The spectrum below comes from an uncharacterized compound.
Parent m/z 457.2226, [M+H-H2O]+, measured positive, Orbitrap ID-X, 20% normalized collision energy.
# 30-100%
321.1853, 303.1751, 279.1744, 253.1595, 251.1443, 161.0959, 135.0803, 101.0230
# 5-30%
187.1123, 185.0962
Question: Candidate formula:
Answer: C26H34O8
Question: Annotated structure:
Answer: CC1CC2C(C(O)CC3(C)C2CCC3(O)C(=O)COC(=O)CCC(=O)O)C2(C)C=CC(=O)C=C12
Question: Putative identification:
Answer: Methylprednisolone hemisuccinate
